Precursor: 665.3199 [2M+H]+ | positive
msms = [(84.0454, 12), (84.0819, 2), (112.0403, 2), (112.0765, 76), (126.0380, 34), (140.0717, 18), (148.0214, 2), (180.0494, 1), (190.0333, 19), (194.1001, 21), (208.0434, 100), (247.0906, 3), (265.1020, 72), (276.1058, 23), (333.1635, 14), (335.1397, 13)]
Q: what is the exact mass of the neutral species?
332.1558
What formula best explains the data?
C18H24N2O2S
Write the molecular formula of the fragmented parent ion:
C36H49N4O4S2+
Assigned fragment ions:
208.0434 C10H10NO2S+, 126.0380 C6H8NS+, 112.0765 C6H10NO+
Predicted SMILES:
CCN1CC(C(=O)Nc2ccccc2SC2CCCC2)CC1=O
Instrument:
Bruker timsTOF Pro 2
Collision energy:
60 eV
CCS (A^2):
258.2
